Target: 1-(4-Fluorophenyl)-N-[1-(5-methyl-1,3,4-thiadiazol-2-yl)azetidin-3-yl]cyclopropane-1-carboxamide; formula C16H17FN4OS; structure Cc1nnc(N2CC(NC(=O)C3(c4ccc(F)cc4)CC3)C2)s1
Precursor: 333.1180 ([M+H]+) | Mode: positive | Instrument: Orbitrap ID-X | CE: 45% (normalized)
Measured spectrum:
#mz,I,assignment
54.034,3.1,C3H4N+
86.006,2.4,
95.060,5.1,
113.017,3.2,C4H5N2S+
115.054,6.0,C9H7+
116.028,3.4,C3H6N3S+
128.028,4.1,C4H6N3S+
135.060,100.0,C9H8F+
154.043,26.9,C6H8N3S+
172.054,3.4,
218.098,2.2,C13H13FNO+
333.118,6.6,C16H18FN4OS+
